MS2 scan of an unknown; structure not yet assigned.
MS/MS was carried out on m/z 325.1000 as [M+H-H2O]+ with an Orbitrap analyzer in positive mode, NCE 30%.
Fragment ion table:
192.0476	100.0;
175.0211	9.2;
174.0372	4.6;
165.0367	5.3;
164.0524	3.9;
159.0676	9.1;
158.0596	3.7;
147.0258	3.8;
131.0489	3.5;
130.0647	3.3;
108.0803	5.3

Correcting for [M+H-H2O]+, the parent compound comes out at 325.1000 + 17.0033 = 342.1033 Da.
Formula: C18H18N2O3S, -1.5 ppm, RDBE 11 (one of 47 candidates at 5 ppm).
Major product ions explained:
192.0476 C10H10NOS+, loss of C8H7NO
175.0211 C10H7OS+, loss of C8H10N2O
174.0372 C10H8NS+, loss of C8H9NO2
165.0367 C9H9OS+, loss of C9H8N2O
164.0524 C9H10NS+, loss of C9H7NO2
159.0676 C10H9NO+, loss of C8H8NOS
108.0803 C7H10N+, loss of C11H7NO2S
Matched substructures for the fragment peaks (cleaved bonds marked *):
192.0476 *NCC(*)c1ccc(-c2ccco2)s1
175.0211 *CC(*)c1ccc(-c2ccco2)s1
165.0367 *C(*)c1ccc(-c2ccco2)s1
108.0803 *Nc1ccccc1C
The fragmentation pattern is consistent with Cc1ccccc1NC(=O)NCC(O)c1ccc(-c2ccco2)s1, formula C18H18N2O3S.
